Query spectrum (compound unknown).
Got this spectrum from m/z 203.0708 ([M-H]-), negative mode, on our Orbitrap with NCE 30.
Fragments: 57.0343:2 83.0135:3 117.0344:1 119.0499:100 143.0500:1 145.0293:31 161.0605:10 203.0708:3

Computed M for [M-H]-: 203.0708 + 1.0073 = 204.0781
Against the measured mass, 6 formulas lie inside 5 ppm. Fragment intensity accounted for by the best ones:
C7H13ClN4O +1.4 ppm, 1%
C6H13N4O2P +2.3 ppm, 100%
C12H12O3 -2.8 ppm, 100%
C7H12F4O2 +3.6 ppm, 1%
C5H9FN6O2 +4.8 ppm, 100%
Parsimony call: C12H12O3 (-2.8 ppm, RDBE 7) beats C6H13N4O2P, which covers the fragments equally but needs more heteroatom kinds.
Explaining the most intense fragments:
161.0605 C10H9O2-, loss of C2H2O
119.0499 C8H7O-, loss of C4H4O2
Which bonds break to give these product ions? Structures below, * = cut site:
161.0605 *C=C(O)C=Cc1ccc(O)cc1
119.0499 *C=Cc1ccc(O)cc1
Annotated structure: (3Z,5E)-4-hydroxy-6-(4-hydroxyphenyl)hexa-3,5-dien-2-one (C12H12O3), CC(=O)C=C(O)C=Cc1ccc(O)cc1
Ontology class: Styrenes
